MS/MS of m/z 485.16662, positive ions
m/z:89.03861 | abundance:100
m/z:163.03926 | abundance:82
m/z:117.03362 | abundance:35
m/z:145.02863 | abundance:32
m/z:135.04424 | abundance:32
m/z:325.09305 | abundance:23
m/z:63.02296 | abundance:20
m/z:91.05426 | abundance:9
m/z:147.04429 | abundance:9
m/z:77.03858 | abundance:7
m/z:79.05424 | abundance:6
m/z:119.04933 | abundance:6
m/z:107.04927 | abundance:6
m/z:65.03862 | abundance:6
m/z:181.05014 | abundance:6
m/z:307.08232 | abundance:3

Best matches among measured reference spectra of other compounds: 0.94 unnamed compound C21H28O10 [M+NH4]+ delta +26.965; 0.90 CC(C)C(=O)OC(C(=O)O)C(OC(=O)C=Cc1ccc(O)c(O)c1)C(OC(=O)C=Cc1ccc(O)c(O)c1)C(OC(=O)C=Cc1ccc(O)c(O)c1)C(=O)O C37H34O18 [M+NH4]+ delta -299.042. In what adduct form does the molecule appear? [M+H]+. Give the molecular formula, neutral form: C22H28O12. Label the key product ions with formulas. 325.09305 C15H17O8+, 163.03926 C9H7O3+, 145.02863 C9H5O2+, 135.04424 C8H7O2+, 117.03362 C8H5O+, 91.05426 C7H7+, 89.03861 C7H5+, 63.02296 C5H3+. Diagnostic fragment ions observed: 163.03926 = caffeoyl acylium, 147.04429 = coumaroyl acylium, 91.05426 = benzyl/tropylium, 77.03858 = phenyl. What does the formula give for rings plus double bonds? 9. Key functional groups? ester, lactone, phenol, alcohol, glycoside, benzene ring. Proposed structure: CC(COC1OC(COC(=O)C=Cc2ccc(O)c(O)c2)C(O)C(O)C1O)C1(O)COC(=O)C1. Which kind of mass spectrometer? Orbitrap ID-X, MSn scans merged into one pseudo-MS2. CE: stepped or merged NCE 15/20/40/60.
